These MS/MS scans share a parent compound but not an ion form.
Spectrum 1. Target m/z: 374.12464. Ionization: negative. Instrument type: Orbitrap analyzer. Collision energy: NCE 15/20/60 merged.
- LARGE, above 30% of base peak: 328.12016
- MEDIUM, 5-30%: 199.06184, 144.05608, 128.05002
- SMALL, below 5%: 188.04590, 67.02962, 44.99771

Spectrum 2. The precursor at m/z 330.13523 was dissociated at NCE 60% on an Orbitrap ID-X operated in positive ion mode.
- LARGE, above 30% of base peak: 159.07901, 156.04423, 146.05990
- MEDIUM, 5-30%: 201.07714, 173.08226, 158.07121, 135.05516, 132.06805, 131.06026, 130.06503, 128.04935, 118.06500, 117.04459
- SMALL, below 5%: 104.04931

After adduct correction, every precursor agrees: 329.1264 from 374.12464 as [M+HCOO]-, 329.1280 from 330.13523 as [M+H]+.
Chemical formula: C19H15N5O
Q: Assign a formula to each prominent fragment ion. from the [M+H]+ precursor, 201.07714 C10H9N4O+, 159.07901 C9H9N3+, 158.07121 C9H8N3+, 156.04423 C10H6NO+, 130.06503 C9H8N+
In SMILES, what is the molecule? O=C(NCc1ccnc(-n2ccnc2)c1)c1cncc2ccccc12
